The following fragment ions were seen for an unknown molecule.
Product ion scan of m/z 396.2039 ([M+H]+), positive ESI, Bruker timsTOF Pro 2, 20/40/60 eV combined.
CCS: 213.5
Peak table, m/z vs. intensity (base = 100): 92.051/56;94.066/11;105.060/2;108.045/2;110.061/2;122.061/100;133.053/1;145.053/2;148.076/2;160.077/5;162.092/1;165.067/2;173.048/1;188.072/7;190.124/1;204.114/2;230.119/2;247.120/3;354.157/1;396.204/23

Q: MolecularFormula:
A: C21H25N5O3
Q: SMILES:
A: CCc1c(C(=O)NCc2cccnc2OC)nnn1-c1ccc(OC(C)C)cc1
Q: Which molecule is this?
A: 5-ethyl-N-[(2-methoxypyridin-3-yl)methyl]-1-[4-(propan-2-yloxy)phenyl]-1H-1,2,3-triazole-4-carboxamide
